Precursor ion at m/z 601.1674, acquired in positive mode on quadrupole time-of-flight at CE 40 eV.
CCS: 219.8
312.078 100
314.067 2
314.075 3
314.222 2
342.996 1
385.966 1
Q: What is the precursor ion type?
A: [2M+Na]+
Q: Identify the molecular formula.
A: C14H15N3O2S
Q: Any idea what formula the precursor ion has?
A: C28H30N6NaO4S2+
